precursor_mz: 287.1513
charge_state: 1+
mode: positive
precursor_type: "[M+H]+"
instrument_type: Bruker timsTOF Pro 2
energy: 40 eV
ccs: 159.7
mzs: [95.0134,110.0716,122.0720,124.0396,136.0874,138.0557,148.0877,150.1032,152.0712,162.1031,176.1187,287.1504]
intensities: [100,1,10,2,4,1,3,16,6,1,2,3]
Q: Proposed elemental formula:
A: C15H18N4O2
Q: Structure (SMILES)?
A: Cc1ccc(N2CCCN(C(=O)c3ccoc3)CC2)nn1
